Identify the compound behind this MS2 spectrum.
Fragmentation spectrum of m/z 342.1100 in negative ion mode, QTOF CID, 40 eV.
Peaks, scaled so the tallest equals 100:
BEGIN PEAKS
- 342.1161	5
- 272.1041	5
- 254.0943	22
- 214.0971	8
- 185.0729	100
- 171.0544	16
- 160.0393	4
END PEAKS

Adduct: [M-H]-
Neutral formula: C17H17N3O5
Translate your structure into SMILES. O=C(O)C1CN(C(=O)c2ccc(-c3nc(C4CC4)no3)cc2)CCO1
